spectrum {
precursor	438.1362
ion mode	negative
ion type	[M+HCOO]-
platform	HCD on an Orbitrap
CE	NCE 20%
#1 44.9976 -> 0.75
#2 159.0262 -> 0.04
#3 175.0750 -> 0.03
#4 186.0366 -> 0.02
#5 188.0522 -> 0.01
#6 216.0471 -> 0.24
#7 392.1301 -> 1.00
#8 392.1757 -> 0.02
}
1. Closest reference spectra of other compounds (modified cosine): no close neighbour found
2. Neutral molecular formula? C23H23NO3S
3. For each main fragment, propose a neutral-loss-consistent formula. 392.1301 C23H22NO3S-, 175.0750 C11H11O2-, 159.0262 C10H7S-
4. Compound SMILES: COc1ccc2c(c1)CCCC2(O)CNC(=O)c1ccc(-c2ccsc2)cc1
